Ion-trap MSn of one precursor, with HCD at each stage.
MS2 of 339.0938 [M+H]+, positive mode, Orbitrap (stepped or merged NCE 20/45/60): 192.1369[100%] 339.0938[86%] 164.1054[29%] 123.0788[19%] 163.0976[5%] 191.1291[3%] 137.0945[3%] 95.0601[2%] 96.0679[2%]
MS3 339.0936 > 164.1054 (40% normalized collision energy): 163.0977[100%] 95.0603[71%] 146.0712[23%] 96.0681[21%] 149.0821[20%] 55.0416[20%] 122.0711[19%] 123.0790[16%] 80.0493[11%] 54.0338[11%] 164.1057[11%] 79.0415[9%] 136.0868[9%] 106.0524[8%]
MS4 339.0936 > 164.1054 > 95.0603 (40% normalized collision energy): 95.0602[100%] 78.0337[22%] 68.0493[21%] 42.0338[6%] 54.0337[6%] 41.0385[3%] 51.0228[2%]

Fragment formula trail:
C14H19N4O2S2+ -(C6H7O2S2)-> C8H12N4+
Q: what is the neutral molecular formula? C14H18N4O2S2. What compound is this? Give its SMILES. Cc1nc(N2CCCC2)nc(C)c1NS(=O)(=O)c1cccs1.
